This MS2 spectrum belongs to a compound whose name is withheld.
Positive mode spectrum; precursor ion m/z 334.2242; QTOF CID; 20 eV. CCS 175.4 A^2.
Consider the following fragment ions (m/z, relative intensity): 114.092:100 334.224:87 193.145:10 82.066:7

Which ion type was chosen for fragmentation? [M+H]+. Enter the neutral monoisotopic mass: 333.2165. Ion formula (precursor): C17H28N5O2+. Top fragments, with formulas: 193.145 C10H17N4+, 114.092 C6H12NO+, 82.066 C5H8N+. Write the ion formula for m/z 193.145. C10H17N4+. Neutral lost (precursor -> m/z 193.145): C7H11NO2. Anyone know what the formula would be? C17H27N5O2. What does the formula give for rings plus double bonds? 7. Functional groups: amide; methoxy; tertiary amine; aniline nitrogen; piperidine; pyrrolidine. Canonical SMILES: COC1CC(C(=O)N2CCC(N(C)c3cccnn3)CC2)N(C)C1.
